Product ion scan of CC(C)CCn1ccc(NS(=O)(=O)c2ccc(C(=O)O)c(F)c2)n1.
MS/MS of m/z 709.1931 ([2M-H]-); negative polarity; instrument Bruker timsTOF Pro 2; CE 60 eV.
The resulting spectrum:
+++, over 30%:
158.992 174.003
++, 5 to 30%:
240.025 290.097
+, up to 5%:
95.030 246.142
Ion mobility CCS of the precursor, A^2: 244.1
